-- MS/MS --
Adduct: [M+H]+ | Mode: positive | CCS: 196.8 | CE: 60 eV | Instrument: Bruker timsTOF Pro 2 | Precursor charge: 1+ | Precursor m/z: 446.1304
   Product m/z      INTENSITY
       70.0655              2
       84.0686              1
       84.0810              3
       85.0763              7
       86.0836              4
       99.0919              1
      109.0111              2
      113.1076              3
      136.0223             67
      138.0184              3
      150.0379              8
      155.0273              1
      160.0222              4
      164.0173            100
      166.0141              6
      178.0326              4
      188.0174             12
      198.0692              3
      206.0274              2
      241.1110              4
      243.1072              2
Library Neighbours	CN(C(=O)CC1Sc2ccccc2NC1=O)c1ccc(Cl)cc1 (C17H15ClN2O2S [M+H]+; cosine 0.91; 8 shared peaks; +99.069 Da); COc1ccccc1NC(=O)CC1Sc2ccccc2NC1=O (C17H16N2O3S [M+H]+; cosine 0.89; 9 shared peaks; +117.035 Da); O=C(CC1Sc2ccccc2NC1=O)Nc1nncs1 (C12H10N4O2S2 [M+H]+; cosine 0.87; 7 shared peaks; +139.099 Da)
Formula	C22H24ClN3O3S
Smiles	O=C1Nc2ccccc2SC1CC(=O)N1CCN(CCOc2ccccc2Cl)CC1
Name	2-(2-{4-[2-(2-chlorophenoxy)ethyl]piperazin-1-yl}-2-oxoethyl)-3,4-dihydro-2H-1,4-benzothiazin-3-one
